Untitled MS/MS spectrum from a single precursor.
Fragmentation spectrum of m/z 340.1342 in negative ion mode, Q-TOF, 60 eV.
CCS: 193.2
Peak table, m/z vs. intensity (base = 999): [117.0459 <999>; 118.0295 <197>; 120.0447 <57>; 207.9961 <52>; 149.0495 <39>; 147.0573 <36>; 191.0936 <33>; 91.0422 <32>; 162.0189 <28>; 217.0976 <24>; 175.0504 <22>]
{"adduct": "[M-H]-", "formula": "C15H23N3O4S", "smiles": "CC(C)OCC(=O)Nc1ccc(C(=O)N=S(C)(=O)N(C)C)cc1"}
